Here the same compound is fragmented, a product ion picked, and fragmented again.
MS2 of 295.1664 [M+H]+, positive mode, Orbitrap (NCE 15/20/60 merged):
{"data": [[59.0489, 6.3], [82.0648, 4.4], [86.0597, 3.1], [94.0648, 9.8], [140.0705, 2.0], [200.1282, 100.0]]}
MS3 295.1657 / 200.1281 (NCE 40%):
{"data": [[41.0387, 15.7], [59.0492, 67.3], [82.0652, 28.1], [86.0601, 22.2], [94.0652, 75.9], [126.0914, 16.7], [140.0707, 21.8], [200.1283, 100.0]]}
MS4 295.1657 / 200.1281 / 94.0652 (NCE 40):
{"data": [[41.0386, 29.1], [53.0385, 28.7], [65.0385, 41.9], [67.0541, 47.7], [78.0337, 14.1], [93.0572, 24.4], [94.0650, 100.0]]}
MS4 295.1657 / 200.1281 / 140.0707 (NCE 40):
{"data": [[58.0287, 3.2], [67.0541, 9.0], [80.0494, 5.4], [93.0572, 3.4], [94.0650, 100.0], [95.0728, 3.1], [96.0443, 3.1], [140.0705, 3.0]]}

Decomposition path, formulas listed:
C15H23N2O4+, minus C5H5NO gives C10H18NO3+, minus C4H10O3 gives C6H8N+
C15H23N2O4+, minus C5H5NO gives C10H18NO3+, minus C3H8O gives C7H10NO2+
Question: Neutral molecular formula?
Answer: C15H22N2O4
Question: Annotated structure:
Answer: CCOCC(=O)N1CC(OC)CC1COc1cccnc1
